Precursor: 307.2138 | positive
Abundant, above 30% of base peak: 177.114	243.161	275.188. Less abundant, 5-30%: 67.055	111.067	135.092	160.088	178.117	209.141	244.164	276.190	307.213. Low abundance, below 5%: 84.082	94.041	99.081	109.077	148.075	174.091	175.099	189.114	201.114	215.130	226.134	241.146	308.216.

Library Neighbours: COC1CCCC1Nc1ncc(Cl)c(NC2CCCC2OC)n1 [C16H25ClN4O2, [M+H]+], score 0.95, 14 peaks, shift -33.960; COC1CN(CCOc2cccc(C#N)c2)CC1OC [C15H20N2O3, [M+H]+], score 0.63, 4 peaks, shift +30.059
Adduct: [M+H]+
Formula: C16H26N4O2
Fragments: 275.188 C15H23N4O+, 243.161 C14H19N4+, 215.130 C12H15N4+, 209.141 C10H17N4O+, 177.114 C9H13N4+, 160.088 C9H10N3+, 111.067 C4H7N4+, 67.055 C5H7+
Neutral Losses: CH4O (methanol) to 275.188
Rdbe: 6
Groups: methoxy, pyrimidine
Smiles: n1c(NC2CCCC2OC)ccnc1NC1CCCC1OC
Instrument: Bruker timsTOF Pro 2
Collision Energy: 40 eV
